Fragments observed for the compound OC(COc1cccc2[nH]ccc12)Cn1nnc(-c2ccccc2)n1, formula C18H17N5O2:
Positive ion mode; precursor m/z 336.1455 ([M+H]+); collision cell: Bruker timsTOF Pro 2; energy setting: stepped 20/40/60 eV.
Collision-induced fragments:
{77.038, 19}; {91.054, 20}; {104.050, 52}; {105.034, 25}; {116.050, 18}; {118.066, 21}; {132.045, 22}; {144.081, 57}; {172.076, 86}; {203.093, 100}; {235.087, 17}; {336.146, 21}
